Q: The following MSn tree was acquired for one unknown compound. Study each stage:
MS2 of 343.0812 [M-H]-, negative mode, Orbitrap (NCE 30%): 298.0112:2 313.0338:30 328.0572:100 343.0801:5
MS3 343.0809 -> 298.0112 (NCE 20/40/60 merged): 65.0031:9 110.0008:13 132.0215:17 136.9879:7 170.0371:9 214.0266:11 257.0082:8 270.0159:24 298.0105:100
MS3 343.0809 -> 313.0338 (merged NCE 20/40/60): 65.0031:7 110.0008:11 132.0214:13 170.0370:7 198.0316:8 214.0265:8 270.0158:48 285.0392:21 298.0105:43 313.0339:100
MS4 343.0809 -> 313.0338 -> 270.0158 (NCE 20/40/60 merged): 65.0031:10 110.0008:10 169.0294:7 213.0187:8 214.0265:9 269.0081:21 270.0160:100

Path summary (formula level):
C18H15O7- -(C3H9)-> C15H6O7-
C18H15O7- -(C2H6)-> C16H9O7- -(C2H3O)-> C14H6O6-
Question: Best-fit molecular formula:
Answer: C18H16O7
Question: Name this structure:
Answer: Eupatorin
Question: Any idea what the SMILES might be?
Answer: COc1ccc(-c2cc(=O)c3c(O)c(OC)c(OC)cc3o2)cc1O
Question: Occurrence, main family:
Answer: Asteraceae
